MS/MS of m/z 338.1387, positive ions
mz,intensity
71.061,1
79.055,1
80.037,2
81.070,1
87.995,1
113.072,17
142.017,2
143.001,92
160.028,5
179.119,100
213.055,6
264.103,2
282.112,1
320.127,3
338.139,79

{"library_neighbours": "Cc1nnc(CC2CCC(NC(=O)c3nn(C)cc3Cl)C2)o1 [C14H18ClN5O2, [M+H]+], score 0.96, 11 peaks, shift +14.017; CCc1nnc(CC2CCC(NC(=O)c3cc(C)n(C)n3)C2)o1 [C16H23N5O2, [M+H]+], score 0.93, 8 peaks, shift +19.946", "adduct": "[M+H]+", "formula": "C15H20ClN5O2", "fragments": "160.028 C5H7ClN3O+, 143.001 C5H4ClN2O+, 113.072 C5H9N2O+", "smiles": "CCc1nnc(CC2CCC(NC(=O)c3nn(C)cc3Cl)C2)o1", "instrument": "Bruker timsTOF Pro 2", "collision_energy": "20/40/60 eV combined", "ccs": "178.4"}
